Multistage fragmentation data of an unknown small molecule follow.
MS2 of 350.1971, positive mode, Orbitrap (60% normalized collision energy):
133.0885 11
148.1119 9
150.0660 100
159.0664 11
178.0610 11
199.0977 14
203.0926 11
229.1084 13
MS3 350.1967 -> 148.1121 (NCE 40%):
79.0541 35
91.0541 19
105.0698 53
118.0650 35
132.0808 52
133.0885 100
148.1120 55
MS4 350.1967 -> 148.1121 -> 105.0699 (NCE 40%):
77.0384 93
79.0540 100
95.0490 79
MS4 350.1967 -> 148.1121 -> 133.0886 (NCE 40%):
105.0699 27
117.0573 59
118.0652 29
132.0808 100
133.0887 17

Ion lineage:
C20H24N5O+ -(C10H10N4O)-> C10H14N+ -(C2H5N)-> C8H9+
C20H24N5O+ -(C10H10N4O)-> C10H14N+ -(CH3)-> C9H11N+
Determine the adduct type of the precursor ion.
[M+H]+
Predicted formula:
C20H23N5O
What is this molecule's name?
1-(2,5-DIMETHYLPHENYL)-4-{7-METHYLPYRAZOLO[1,5-A]PYRIMIDINE-5-CARBONYL}PIPERAZINE
What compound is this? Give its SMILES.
Cc1ccc(C)c(N2CCN(C(=O)c3cc(C)n4nccc4n3)CC2)c1
